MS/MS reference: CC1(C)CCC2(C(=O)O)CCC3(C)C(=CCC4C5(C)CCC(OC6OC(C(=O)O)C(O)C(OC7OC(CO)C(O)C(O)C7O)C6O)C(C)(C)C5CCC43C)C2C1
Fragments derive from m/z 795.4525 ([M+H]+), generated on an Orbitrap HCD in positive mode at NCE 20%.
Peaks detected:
{141.018(31%)(C6H5O4+) 145.050(25%)(C6H9O4+) 159.029(27%)(C6H7O5+) 163.060(100%)(C6H11O5+) 191.180(28%)(C14H23+) 205.196(23%)(C15H25+) 247.170(23%)(C16H23O2+) 439.359(71%)(C30H47O2+)}
